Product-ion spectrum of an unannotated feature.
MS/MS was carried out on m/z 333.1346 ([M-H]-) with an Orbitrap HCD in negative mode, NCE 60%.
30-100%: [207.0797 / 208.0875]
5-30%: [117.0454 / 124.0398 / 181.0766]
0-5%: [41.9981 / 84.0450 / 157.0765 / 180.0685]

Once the [M-H]- adduct is accounted for, M = 333.1346 + 1.0073 = 334.1419 Da.
There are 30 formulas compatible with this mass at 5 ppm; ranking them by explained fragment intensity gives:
C9H16F2N10O2 -2.1 ppm, 100%
C19H18N4O2 -3.3 ppm, 100%
C10H20FN8O2P -3.6 ppm, 100%
C12H15FN10O +1.3 ppm, 96%
C15H14N10 +4.7 ppm, 93%
Result: C19H18N4O2 (-3.3 ppm, RDBE 13). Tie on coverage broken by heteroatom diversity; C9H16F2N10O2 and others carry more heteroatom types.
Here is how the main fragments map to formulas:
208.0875 C13H10N3-, loss of C6H7NO2
207.0797 C13H9N3-, loss of C6H8NO2
157.0765 C10H9N2-, loss of C9H8N2O2
124.0398 C6H6NO2-, loss of C13H11N3
117.0454 C7H5N2-, loss of C12H12N2O2
41.9981 CNO-, loss of C18H17N3O; cyanate
Portions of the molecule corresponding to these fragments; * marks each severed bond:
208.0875 *Nc1ccc(-n2cnc3ccccc32)cc1
207.0797 *Nc1ccc(-n2cnc3ccccc32)cc1
124.0398 *C(=O)CNC(=O)C1CC1
117.0454 *n1cnc2ccccc21
The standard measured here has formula C19H18N4O2 and structure O=C(CNC(=O)C1CC1)Nc1ccc(-n2cnc3ccccc32)cc1.
